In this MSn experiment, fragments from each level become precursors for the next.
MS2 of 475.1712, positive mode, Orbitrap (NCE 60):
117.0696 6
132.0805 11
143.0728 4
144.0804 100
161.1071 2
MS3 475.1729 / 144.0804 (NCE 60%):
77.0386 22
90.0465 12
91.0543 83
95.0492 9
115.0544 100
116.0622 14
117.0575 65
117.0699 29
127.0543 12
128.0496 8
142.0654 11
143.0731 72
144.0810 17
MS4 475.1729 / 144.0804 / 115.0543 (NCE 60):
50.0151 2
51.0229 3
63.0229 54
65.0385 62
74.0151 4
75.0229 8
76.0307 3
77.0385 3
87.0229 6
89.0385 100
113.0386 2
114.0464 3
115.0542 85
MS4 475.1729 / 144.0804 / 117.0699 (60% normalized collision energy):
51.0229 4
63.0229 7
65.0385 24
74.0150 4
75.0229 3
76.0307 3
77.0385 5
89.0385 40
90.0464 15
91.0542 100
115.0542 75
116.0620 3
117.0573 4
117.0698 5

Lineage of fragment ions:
C24H31N2O4S2+, minus C14H21NO4S2 gives C10H10N+, minus CH3N gives C9H7+
C24H31N2O4S2+, minus C14H21NO4S2 gives C10H10N+, minus CHN gives C9H9+
1. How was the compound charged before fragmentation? [M+H]+
2. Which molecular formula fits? C24H30N2O4S2
3. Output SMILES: CC(C)(C)c1ccc(S(=O)(=O)C2CS(=O)(=O)CC2NCCc2c[nH]c3ccccc23)cc1
